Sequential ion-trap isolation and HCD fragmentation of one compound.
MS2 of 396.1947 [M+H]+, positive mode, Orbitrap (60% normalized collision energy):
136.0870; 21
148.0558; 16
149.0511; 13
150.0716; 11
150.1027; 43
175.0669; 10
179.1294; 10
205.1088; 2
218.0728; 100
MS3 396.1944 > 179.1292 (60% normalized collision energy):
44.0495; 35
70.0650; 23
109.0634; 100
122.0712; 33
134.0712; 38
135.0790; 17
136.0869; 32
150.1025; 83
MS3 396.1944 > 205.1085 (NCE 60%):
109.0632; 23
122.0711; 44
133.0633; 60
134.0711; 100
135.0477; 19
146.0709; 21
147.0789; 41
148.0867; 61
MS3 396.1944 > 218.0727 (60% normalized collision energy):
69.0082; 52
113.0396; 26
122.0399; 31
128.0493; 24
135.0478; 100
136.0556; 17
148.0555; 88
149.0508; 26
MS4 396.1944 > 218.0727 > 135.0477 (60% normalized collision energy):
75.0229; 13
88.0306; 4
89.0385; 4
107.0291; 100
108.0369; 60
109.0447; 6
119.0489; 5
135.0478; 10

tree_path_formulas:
C20H23FN7O+ -(C11H8FN3O)-> C9H15N4+
C20H23FN7O+ -(C10H10FN3)-> C10H13N4O+
C20H23FN7O+ -(C9H14N4)-> C11H9FN3O+
Which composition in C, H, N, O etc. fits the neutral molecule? C20H22FN7O. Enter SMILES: Cc1cc(NC(=O)N2CCCC(c3ccnc(N)n3)C2)nn1-c1cccc(F)c1.
